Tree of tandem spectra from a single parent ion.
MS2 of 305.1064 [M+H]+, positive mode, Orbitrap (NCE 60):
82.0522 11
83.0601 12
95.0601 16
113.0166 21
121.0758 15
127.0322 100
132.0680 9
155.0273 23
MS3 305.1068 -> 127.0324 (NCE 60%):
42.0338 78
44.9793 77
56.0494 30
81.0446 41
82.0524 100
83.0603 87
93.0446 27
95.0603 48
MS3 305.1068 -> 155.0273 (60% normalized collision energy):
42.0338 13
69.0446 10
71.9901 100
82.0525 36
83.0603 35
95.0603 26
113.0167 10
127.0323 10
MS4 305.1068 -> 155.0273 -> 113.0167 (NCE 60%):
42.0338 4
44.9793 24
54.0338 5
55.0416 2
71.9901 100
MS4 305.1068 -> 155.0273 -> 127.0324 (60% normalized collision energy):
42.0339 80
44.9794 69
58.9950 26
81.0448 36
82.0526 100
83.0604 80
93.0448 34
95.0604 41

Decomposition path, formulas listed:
C14H17N4O2S+ -(C9H10N2O2)-> C5H7N2S+
C14H17N4O2S+ -(C8H10N2O)-> C6H7N2OS+ -(C2H2O)-> C4H5N2S+
C14H17N4O2S+ -(C8H10N2O)-> C6H7N2OS+ -(CO)-> C5H7N2S+
Formula: C14H16N4O2S
Smiles: CC(=O)Nc1ccc(NC(=O)CSc2nccn2C)cc1
